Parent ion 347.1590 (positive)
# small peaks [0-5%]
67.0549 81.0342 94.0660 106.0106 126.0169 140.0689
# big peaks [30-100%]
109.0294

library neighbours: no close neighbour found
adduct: [M+H]+
neutral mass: 346.1504
candidate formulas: C16H21F3N2O3 (+3.7 ppm), C14H26N4O2S2 (+5.8 ppm), C17H27ClO5 (-8.6 ppm), C16H24ClF5 (+8.8 ppm); 65 CHNOPSFCl formulas within 10 ppm
formula: C16H21F3N2O3
fragments: 126.0169 C3H3F3NO+, 106.0106 C3H2F2NO+
name: N-ethyl-1-(5-methylfuran-2-carbonyl)-N-(2,2,2-trifluoroethyl)piperidine-3-carboxamide
smiles: C(=O)(C1CCCN(C(=O)c2ccc(C)o2)C1)N(CC)CC(F)(F)F
instrument: Bruker timsTOF Pro 2
collision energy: 60 eV
ccs: 174.8
